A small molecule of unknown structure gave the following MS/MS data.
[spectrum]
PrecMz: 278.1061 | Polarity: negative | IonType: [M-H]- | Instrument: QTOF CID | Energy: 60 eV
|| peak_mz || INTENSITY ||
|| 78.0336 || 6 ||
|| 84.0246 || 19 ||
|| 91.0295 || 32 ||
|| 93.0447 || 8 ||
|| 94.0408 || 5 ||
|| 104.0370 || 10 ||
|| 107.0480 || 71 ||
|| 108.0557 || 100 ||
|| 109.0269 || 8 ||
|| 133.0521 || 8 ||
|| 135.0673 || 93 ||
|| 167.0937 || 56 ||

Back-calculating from [M-H]-, 278.1061 + 1.0073 yields a neutral mass of 279.1134 Da.
Formula: C12H14FN5O2, +0.8 ppm, RDBE 8 (one of 21 candidates at 10 ppm).
Product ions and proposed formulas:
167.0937 C7H11N4O-, loss of C5H2FNO
135.0673 C6H7N4-, loss of C6H6FNO2
108.0557 C5H6N3-, loss of C7H7FN2O2
91.0295 C5H3N2-, loss of C7H10FN3O2
84.0246 C4H3FN-, loss of C8H10N4O2
Substructures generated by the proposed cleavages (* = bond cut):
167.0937 *N1CC(OC)C(c2c[nH]nn2)C1
135.0673 *C1CN(*)CC1c1c[nH]nn1
84.0246 *c1cc(F)c[nH]1
Solution: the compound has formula C12H14FN5O2 and SMILES COC1CN(C(=O)c2cc(F)c[nH]2)CC1c1c[nH]nn1.
